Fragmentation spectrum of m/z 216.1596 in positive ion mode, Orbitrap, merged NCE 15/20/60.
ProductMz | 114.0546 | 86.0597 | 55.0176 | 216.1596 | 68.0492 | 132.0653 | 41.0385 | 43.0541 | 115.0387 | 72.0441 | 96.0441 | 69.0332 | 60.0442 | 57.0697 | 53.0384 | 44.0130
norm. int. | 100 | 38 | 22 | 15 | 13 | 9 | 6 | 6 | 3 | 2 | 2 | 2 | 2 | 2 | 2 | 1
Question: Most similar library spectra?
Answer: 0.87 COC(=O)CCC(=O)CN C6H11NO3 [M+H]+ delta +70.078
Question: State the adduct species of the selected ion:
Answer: [M+H]+
Question: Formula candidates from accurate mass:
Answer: C11H21NO3 (+0.8 ppm)
Question: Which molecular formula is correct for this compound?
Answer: C11H21NO3
Question: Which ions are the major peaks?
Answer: 114.0546 C5H8NO2+, 86.0597 C4H8NO+, 55.0176 C3H3O+
Question: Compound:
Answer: Hexaminolevulinate
Question: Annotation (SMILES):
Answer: CCCCCCOC(=O)CCC(=O)CN
